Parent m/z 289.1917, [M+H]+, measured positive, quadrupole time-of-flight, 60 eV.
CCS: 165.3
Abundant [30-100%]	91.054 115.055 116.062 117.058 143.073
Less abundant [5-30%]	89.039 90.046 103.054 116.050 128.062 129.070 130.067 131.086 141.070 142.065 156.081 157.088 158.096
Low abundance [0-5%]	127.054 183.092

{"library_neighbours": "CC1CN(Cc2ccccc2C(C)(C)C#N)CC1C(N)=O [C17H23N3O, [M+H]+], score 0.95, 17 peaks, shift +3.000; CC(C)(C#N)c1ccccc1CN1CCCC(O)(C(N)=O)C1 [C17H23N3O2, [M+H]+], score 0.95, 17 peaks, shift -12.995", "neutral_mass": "288.1838", "formula": "C17H24N2O2", "smiles": "COC1CC(CO)N(Cc2ccccc2C(C)(C)C#N)C1"}
